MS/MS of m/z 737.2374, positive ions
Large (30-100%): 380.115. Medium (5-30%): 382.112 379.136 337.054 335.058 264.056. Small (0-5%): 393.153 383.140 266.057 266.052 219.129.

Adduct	[2M+Na]+
Formula	C16H21ClFN3O3
Smiles	CCNC(=O)NC(=O)C(C)NC1CCOC1c1ccc(Cl)c(F)c1
Instrument	Bruker timsTOF Pro 2
Collision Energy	40 eV
Ccs	259.4
